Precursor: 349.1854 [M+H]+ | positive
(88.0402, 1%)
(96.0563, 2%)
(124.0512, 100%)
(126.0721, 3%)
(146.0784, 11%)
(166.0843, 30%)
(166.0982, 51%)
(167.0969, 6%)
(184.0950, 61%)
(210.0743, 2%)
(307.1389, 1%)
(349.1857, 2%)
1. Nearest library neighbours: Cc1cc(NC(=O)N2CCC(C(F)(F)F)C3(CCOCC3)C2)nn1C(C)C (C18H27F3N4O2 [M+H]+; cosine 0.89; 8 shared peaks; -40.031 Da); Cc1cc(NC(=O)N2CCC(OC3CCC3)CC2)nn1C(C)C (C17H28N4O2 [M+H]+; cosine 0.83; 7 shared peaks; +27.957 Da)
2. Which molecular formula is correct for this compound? C15H23F3N4O2
3. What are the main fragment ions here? 184.0950 C7H13F3NO+, 166.0843 C7H11F3N+, 146.0784 C7H10F2N+
4. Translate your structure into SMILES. Cc1cc(NC(=O)N2CCCC(O)(C(F)(F)F)CC2)nn1C(C)C
5. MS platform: Bruker timsTOF Pro 2
6. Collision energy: 40 eV
7. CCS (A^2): 181.0
